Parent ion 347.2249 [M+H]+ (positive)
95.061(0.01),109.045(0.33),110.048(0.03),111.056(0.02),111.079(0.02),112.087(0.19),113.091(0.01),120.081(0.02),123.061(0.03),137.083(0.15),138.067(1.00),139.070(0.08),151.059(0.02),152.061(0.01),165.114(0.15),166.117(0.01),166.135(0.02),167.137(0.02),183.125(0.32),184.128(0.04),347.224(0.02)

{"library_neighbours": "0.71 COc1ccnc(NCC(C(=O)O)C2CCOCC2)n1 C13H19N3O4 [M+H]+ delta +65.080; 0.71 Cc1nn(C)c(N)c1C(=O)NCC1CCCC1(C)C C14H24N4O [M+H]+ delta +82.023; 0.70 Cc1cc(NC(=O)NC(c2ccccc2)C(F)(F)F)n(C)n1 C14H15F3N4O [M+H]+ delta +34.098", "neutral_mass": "346.2169", "formula": "C19H27FN4O", "rdbe": "8", "smiles": "CCN(C(=O)c1c(C)nn(C)c1N)C(Cc1ccc(F)cc1)C(C)C", "instrument": "Bruker timsTOF Pro 2", "collision_energy": "40 eV", "ccs": "180.0"}
